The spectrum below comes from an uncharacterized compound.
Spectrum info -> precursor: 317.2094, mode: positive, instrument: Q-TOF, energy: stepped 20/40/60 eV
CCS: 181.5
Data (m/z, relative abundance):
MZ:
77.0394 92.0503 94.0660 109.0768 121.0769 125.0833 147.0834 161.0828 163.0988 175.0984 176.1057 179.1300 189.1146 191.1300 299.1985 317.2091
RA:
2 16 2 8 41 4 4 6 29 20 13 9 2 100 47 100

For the [M+H]+ case the neutral comes to 317.2094 - 1.0073 = 316.2021 Da.
Within 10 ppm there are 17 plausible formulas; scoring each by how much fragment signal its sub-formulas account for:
C16H24N6O +3.0 ppm, 99%
C15H28N2O5 +7.3 ppm, 79%
C17H29FO4 -9.1 ppm, 60%
Result: C16H24N6O explains the most MS/MS signal at +3.0 ppm, RDBE 8.
Product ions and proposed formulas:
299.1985 C16H23N6+, loss of water (H2O)
191.1300 C10H15N4+, loss of C6H10N2O
179.1300 C9H15N4+, loss of C7H10N2O
175.0984 C9H11N4+, loss of C7H14N2O
163.0988 C8H11N4+, loss of C8H14N2O
161.0828 C8H9N4+, loss of C8H16N2O
121.0769 C7H9N2+, loss of C9H16N4O
109.0768 C6H9N2+, loss of C10H16N4O
92.0503 C6H6N+, loss of C10H19N5O
Spectrum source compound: Cc1ccnc(NCC2CC(c3nnc(N(C)C)[nH]3)CC2O)c1, C16H24N6O.
